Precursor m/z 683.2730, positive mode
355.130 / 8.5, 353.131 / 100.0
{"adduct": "[2M+Na]+", "formula": "C15H23FN2O3S", "precursor_ion": "C30H46F2N4NaO6S2+", "instrument": "Bruker timsTOF Pro 2", "collision_energy": "40 eV", "ccs": "245.5"}
